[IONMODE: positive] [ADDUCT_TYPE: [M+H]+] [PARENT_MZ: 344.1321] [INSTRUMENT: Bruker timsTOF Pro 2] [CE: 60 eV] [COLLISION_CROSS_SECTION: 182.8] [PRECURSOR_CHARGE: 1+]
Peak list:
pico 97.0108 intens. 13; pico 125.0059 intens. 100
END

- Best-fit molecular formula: C19H21NO3S
- Note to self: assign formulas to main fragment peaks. 125.0059 C6H5OS+; 97.0108 C5H5S+
- Structure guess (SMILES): c1ccccc1C1(C(=O)OC)CCN(C(=O)c2ccc(C)s2)CC1
